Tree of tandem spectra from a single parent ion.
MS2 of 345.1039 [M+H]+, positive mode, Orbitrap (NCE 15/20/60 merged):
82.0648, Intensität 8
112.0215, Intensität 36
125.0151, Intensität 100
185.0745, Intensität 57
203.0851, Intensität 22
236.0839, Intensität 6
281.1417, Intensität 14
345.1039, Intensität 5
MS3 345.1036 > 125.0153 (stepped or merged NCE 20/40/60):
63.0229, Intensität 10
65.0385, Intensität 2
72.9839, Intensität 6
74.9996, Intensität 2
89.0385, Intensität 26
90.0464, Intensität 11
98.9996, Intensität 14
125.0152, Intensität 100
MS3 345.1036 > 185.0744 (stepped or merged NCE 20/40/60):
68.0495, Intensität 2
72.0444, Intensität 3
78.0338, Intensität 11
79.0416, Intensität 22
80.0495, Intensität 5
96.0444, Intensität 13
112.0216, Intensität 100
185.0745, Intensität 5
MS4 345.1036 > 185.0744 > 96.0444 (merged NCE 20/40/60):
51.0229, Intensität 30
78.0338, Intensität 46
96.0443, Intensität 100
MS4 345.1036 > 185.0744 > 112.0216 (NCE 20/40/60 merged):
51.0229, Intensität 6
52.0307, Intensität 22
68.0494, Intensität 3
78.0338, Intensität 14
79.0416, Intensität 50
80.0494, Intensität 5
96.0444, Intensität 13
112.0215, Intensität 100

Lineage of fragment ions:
C15H22ClN2O3S+ -(C8H16N2O3S)-> C7H6Cl+
C15H22ClN2O3S+ -(C7H9ClO2)-> C8H13N2OS+ -(C3H7NS)-> C5H6NO+
C15H22ClN2O3S+ -(C7H9ClO2)-> C8H13N2OS+ -(C3H7NO)-> C5H6NS+
Q: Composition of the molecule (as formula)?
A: C15H21ClN2O3S
Q: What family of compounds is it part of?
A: Piperidinecarboxylic acids and derivatives
Q: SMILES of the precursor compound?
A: CN(C)C(=O)C1CCN(S(=O)(=O)Cc2ccc(Cl)cc2)CC1
